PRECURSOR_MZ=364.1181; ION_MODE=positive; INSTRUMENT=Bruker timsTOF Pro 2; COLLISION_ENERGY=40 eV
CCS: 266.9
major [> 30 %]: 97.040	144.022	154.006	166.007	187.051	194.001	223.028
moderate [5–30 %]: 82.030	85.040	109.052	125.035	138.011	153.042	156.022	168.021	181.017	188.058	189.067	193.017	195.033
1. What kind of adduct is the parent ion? [M+H]+
2. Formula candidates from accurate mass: C11H26NO8PS (-2.3 ppm), C16H18ClN5O3 (+2.8 ppm), C10H25N3O7S2 (-7.1 ppm); 104 CHNOPSFCl formulas within 10 ppm
3. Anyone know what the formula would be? C16H18ClN5O3
4. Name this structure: 1-(carbamoylmethyl)-N-[5-chloro-2-(cyclobutylmethoxy)phenyl]-1H-1,2,3-triazole-4-carboxamide
5. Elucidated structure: NC(=O)Cn1cc(C(=O)Nc2cc(Cl)ccc2OCC2CCC2)nn1
